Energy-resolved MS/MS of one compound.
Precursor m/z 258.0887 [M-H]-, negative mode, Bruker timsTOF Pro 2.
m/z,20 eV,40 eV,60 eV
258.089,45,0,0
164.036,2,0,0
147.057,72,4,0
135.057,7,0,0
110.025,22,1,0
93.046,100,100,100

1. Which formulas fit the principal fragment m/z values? 147.057 C8H7N2O-, 110.025 C5H4NO2-, 93.046 C5H5N2-
2. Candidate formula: C13H13N3O3
3. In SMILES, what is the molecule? O=C(CCNC(=O)c1ccoc1)Nc1ccncc1
